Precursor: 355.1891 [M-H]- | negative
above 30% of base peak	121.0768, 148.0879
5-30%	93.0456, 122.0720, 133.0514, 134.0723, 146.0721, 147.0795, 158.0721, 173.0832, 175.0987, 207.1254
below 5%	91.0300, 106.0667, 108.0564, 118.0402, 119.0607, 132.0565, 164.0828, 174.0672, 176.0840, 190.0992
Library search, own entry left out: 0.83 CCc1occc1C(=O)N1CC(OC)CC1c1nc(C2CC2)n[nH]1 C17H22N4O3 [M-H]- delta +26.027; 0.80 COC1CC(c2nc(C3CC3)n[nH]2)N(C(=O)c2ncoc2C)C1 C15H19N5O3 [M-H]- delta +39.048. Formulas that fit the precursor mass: C18H24N6O2 (+0.8 ppm), C16H29N4O3P (-3.8 ppm), C17H28N2O6 (+4.6 ppm); 49 CHNOPSFCl formulas within 10 ppm. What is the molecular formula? C18H24N6O2. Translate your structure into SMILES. COC1CC(c2nc(C3CC3)n[nH]2)N(C(=O)c2[nH]nc3c2CCCC3)C1. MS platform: Bruker timsTOF Pro 2. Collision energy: 60 eV. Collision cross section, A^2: 194.1.
